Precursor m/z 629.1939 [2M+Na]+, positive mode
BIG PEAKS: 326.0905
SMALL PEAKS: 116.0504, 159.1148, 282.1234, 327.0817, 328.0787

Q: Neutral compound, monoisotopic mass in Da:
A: 303.1019
Q: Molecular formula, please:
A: C15H14FN3O3
Q: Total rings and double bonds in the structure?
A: 10
Q: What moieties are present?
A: amide; benzene ring; aryl fluoride
Q: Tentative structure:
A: NC(=O)C1CCC1C(=O)Nc1cc(-c2ccc(F)cc2)on1
Q: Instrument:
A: Bruker timsTOF Pro 2
Q: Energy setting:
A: 60 eV
Q: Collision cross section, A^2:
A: 256.8
